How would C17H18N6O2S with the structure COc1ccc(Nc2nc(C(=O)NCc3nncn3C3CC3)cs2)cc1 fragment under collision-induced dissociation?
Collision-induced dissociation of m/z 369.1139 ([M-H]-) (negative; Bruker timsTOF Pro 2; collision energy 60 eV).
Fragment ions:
over 30% at m/z 118.030 / 150.002.
5 to 30% at m/z 107.038 [C4H3N4-] / 132.032 / 156.032.
up to 5% at m/z 124.980 [C4HN2OS-] / 134.024 / 190.020 [C7H4N5S-].
Ion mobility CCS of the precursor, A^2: 188.6
